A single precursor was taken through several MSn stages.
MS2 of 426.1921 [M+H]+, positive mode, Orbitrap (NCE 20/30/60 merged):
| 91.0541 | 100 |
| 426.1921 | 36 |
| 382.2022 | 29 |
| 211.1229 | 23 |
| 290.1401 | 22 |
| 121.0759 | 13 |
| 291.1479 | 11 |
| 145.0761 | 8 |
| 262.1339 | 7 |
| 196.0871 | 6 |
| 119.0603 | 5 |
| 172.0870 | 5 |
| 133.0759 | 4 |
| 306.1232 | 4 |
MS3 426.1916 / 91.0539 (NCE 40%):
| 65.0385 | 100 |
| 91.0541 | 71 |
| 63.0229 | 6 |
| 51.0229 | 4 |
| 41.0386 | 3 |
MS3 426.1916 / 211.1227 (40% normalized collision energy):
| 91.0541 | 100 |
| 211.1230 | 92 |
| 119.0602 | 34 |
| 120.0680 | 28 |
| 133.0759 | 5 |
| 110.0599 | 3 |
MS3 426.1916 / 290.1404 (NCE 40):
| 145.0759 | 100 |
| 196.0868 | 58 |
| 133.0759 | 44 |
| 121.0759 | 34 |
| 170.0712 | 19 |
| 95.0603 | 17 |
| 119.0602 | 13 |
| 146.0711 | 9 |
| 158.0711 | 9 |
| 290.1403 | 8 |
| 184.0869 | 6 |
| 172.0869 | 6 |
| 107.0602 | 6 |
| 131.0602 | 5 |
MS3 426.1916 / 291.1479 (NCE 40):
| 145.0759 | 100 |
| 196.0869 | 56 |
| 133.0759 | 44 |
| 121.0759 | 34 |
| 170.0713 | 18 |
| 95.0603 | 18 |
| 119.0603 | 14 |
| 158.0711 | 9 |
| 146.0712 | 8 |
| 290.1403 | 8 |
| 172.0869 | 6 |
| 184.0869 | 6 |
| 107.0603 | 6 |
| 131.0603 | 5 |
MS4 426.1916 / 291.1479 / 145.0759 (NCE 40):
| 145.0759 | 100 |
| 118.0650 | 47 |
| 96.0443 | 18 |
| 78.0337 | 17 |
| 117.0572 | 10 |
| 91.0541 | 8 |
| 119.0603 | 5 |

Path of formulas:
C25H24N5O2+, minus C18H17N5O2 gives C7H7+
C25H24N5O2+, minus C8H8O2 gives C17H16N5+
formula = C25H23N5O2
smiles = c1ccnc(N2CCN(c3nc4ccccc4nc3C(=O)OCc3ccccc3)CC2)c1
name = BENZYL 3-[4-(PYRIDIN-2-YL)PIPERAZIN-1-YL]QUINOXALINE-2-CARBOXYLATE
